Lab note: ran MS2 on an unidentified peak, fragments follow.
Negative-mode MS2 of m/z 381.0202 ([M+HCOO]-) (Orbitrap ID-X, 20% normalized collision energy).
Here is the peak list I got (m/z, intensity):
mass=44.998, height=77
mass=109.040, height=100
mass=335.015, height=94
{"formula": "C13H13BrN4O2", "groups": "amide, pyridine, aryl bromide", "smiles": "Cc1ccc(=O)n(CCNC(=O)c2cncc(Br)c2)n1"}
